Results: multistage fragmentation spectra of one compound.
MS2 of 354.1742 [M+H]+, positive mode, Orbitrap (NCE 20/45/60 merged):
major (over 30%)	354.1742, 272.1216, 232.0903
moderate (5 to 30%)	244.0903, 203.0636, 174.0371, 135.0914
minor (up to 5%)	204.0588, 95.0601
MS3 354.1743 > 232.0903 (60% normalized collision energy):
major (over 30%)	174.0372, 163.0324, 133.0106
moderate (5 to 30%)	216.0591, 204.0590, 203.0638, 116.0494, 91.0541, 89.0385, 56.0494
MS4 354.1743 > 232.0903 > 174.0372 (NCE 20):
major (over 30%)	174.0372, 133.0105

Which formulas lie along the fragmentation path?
C19H24N5S+ -(C7H10N2)-> C12H14N3S+ -(C2H6N2)-> C10H8NS+
Q: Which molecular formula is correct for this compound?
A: C19H23N5S
Q: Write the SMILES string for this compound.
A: Cc1cnn(CC2CN(c3nc(C)nc4sc5c(c34)CCCC5)C2)c1
